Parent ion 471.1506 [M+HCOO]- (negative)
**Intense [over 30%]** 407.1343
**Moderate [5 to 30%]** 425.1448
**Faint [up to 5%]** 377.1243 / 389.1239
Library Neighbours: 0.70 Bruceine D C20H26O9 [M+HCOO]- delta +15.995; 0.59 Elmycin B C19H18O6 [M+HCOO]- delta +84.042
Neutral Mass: 426.1526
Formula: C20H26O10
Class: Prenol lipids
Groups: lactone, ketone, alcohol
Smiles: CC1=CC(=O)C(O)C2(C)C1CC1OC(=O)C(O)C3(O)C4(CO)OCC13C2C(O)C4O
Name: yadanziolide A
Instrument: Orbitrap ID-X
Collision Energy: NCE 15
